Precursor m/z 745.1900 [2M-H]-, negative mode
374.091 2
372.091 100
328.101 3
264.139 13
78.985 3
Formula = C19H19NO5S
Smiles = CS(=O)(=O)Cc1cccc(C(=O)N2Cc3ccccc3CC2C(=O)O)c1
Instrument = Bruker timsTOF Pro 2
Collision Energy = 40 eV
Ccs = 258.0
